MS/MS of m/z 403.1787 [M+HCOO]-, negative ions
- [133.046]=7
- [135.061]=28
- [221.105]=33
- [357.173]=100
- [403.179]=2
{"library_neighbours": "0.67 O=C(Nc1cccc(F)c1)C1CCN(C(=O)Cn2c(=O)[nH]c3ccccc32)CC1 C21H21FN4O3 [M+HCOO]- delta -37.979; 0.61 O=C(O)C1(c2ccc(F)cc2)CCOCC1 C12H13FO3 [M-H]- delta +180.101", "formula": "C19H23FN4O2", "fragments": "357.173 C19H22FN4O2-; 221.105 C10H13N4O2-; 135.061 C9H8F-; 133.046 C9H6F-", "smiles": "C1C(c2nncn2C)CC(CNC(=O)CC=Cc2ccc(F)cc2)C1O", "instrument": "Bruker timsTOF Pro 2", "collision_energy": "stepped 20/40/60 eV", "ccs": "191.4"}
